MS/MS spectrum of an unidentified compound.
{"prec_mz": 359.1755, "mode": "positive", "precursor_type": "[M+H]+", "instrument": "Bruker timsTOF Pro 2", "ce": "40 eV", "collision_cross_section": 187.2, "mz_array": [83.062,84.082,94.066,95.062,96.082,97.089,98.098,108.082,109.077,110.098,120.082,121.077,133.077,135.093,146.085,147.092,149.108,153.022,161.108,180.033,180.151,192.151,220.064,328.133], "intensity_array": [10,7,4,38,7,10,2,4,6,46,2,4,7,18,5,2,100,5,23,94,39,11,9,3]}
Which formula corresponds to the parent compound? C18H23ClN6. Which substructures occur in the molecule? tertiary amine, nitrile, pyridine, piperidine, pyrazole, aryl chloride. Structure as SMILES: Cc1c(Cl)cnc(NCC2CCCN(C)C2c2ccnn2C)c1C#N.
